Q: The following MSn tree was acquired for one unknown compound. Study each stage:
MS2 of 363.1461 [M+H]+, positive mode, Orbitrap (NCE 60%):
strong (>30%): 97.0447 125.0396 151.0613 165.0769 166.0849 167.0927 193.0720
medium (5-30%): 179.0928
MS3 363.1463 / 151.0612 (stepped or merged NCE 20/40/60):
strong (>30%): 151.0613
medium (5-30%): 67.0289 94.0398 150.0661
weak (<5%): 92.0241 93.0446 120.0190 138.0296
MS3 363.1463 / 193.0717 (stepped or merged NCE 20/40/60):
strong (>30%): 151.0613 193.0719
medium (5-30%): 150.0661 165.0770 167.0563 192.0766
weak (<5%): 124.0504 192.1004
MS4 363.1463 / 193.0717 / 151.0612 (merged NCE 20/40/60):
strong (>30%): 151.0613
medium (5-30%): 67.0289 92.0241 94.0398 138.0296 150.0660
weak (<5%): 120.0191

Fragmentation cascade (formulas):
C17H20FN4O4+, minus C11H13FO3 gives C6H7N4O+
C17H20FN4O4+, minus C9H11FO2 gives C8H9N4O2+, minus C2H2O gives C6H7N4O+
formula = C17H19FN4O4
smiles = Cn1ncc(NC(=O)COc2ccc(F)cc2)c(N2CCOCC2)c1=O
